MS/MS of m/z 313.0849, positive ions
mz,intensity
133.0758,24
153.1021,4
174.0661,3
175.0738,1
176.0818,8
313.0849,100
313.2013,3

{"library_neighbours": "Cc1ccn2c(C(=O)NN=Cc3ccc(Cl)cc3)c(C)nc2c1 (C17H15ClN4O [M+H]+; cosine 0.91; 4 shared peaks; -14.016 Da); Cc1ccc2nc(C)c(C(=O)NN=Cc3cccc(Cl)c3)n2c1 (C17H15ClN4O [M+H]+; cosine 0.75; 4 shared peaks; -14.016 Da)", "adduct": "[M+H]+", "neutral_mass": "312.0778", "candidate_formulas": "C16H13ClN4O (-0.5 ppm), C10H18Cl2F4N2 (-2.2 ppm), C13H13F5O3 (-2.8 ppm); 33 CHNOPSFCl formulas within 5 ppm", "formula": "C16H13ClN4O", "smiles": "Cc1nc2ccccn2c1C(=O)NN=Cc1ccccc1Cl", "name": "N'-(2-chlorobenzylidene)-2-methylimidazo[1,2-a]pyridine-3-carbohydrazide", "instrument": "Orbitrap ID-X", "collision_energy": "NCE 20%"}
